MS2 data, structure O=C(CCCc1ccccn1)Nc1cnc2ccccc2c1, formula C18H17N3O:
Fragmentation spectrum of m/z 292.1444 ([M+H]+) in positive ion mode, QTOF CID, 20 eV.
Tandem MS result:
30-100%: 148.0762 [C9H10NO+] | 5-30%: 292.1444 [C18H18N3O+], 120.0811 [C8H10N+], 145.0764 [C9H9N2+] | 0-5%: 274.1332 [C18H16N3+]
Collision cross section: 173.7
